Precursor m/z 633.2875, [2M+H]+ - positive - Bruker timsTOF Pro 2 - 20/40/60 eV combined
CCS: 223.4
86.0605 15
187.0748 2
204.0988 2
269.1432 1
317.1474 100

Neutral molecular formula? C15H19F3N2O2. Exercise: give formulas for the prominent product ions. 317.1474 C15H20F3N2O2+; 86.0605 C4H8NO+. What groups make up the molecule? amide; alcohol; secondary amine; benzene ring; pyrrolidine; trifluoromethyl. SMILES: CC(Cc1ccc(C(F)(F)F)cc1)NC(=O)C1CC(O)CN1.
